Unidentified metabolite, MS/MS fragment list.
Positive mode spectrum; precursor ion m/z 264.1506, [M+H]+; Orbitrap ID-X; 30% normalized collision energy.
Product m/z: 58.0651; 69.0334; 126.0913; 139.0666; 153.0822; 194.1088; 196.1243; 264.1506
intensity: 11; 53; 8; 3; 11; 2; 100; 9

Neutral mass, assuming [M+H]+: 264.1506 - 1.0073 = 263.1433 Da.
Candidate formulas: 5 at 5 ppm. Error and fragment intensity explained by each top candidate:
C14H18FN3O -0.3 ppm, 100%
C16H22ClN -2.9 ppm, 6%
C17H17N3 +4.1 ppm, 60%
C11H19F2N3O2 -4.6 ppm, 38%
Checked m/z 69.0334 again - fits C4H5O+ under C14H18FN3O, nothing fits under C17H17N3.
The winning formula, C14H18FN3O, shows a -0.3 ppm deviation and RDBE 7.
Observed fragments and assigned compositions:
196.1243 C10H15FN3+, loss of C4H4O
153.0822 C8H10FN2+, loss of C6H9NO
126.0913 C7H12NO+, loss of C7H7FN2
69.0334 C4H5O+, loss of C10H14FN3
58.0651 C3H8N+, loss of C11H11FN2O
It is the C14H18FN3O compound drawn as O=C(C1CC1)N1CCCN(c2cccc(F)n2)CC1.
